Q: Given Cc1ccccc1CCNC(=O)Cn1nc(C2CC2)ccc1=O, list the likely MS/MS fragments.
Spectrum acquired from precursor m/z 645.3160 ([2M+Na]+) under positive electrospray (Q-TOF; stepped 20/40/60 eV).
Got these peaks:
162.100 <10> / 334.152 <100> <C18H21N3NaO2+>
